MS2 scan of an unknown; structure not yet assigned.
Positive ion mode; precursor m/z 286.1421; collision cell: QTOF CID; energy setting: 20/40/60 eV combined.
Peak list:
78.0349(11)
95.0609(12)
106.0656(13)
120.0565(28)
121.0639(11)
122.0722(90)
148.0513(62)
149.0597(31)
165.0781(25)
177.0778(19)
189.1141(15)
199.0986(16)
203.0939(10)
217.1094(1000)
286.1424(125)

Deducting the [M+H]+ adduct from the precursor gives 286.1421 - 1.0073 = 285.1348 Da.
Of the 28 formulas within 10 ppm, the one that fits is C13H15N7O (+3.6 ppm, RDBE 10).
Key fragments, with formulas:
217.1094 C11H13N4O+, loss of C2H3N3
148.0513 C7H6N3O+, loss of C6H10N4
122.0722 C6H8N3+, loss of C7H8N4O
Here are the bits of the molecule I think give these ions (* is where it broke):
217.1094 *C1CCCN1Cc1cc(=O)n2nccc2[nH]1
148.0513 *Cc1cc(=O)n2nccc2[nH]1
122.0722 *CCCC(*)c1ncn[nH]1
The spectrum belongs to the C13H15N7O compound n12nccc1[nH]c(CN1CCCC1c1ncn[nH]1)cc2=O.
